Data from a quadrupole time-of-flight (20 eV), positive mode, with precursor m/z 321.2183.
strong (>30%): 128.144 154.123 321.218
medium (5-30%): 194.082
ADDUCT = [M+H]+
NEUTRAL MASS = 320.2100
FORMULA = C18H28N2O3
FRAGMENTS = 194.082 C10H12NO3+; 154.123 C9H16NO+; 128.144 C8H18N+
GROUPS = ester, amide, methoxy
SMILES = O=C(c1[nH]c(CC)c(C(=O)OC)c1C)N1CC(C)CCCC1C
